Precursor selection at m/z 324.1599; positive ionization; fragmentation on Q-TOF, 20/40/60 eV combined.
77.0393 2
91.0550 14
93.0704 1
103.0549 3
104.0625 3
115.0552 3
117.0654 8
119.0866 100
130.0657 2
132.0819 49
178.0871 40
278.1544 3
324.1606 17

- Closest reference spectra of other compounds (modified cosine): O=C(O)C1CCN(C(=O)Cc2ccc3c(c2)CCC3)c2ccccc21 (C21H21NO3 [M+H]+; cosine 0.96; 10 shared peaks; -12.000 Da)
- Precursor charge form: [M+H]+
- Which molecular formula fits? C20H21NO3
- What's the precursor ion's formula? C20H22NO3+
- Which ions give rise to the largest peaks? 178.0871 C10H12NO2+; 132.0819 C9H10N+; 119.0866 C9H11+; 104.0625 C8H8+; 91.0550 C7H7+
- Determine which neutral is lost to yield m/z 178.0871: C10H10O
- Please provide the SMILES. Cc1ccc(C)c(CC(=O)N2CCC(C(=O)O)c3ccccc32)c1
- Identify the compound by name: 1-[2-(2,5-dimethylphenyl)acetyl]-1,2,3,4-tetrahydroquinoline-4-carboxylic acid
